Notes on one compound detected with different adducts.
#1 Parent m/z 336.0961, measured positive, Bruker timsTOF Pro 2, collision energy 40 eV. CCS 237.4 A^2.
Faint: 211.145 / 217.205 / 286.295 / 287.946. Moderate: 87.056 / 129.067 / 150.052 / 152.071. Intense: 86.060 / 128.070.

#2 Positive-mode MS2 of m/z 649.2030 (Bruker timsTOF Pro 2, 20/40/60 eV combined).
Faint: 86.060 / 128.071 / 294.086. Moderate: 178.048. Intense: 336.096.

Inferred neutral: 313.1069 from 336.0961 as [M+Na]+; 313.1069 from 649.2030 as [2M+Na]+
Give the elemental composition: C16H15N3O4. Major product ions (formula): from the [2M+Na]+ precursor, 336.096 C16H15N3NaO4+, 128.071 C6H10NO2+. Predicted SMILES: CC(=O)N1CC(O)CC1c1nc(-c2cc3ccccc3o2)no1.
